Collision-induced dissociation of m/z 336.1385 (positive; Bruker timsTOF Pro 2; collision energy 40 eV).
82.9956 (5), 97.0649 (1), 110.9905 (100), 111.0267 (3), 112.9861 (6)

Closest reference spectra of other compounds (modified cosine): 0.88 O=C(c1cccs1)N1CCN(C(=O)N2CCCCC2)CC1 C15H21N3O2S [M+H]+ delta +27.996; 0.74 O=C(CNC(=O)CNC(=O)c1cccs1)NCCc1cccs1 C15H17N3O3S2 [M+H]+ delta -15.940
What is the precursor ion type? [M+H]+
Top-ranked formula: C16H21N3O3S
Which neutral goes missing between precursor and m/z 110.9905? C11H19N3O2
Which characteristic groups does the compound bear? amide, thiophene
Report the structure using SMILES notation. CC(C)c1noc(C(NC(=O)c2ccsc2)C2CCOCC2)n1
